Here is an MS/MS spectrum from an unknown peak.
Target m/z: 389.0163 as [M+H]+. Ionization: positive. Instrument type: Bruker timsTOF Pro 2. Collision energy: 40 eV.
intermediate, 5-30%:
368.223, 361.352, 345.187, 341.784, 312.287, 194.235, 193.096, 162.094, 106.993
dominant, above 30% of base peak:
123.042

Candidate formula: C14H17BrN2O4S. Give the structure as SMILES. O=C(O)c1ccc(S(=O)(=O)N2CCN(C3CC3)CC2)c(Br)c1.
